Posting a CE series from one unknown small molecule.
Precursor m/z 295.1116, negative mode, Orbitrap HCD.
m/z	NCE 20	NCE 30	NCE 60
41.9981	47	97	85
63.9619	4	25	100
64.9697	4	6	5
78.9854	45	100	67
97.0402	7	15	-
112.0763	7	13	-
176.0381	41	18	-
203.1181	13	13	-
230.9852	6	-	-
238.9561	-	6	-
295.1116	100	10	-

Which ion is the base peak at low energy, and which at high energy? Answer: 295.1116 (C14H19N2O3S-) and 63.9619 (O2S-), respectively.
ADDUCT: [M-H]-
FRAGMENTS: 203.1181 C12H15N2O-, 176.0381 C6H10NO3S-, 112.0763 C6H10NO-, 97.0402 C4H5N2O-, 78.9854 CH3O2S-, 63.9619 O2S-, 41.9981 CNO-
FORMULA: C14H20N2O3S
SMILES: C(NC1(C(N)=O)CCS(=O)(=O)CC1)c1cccc(C)c1
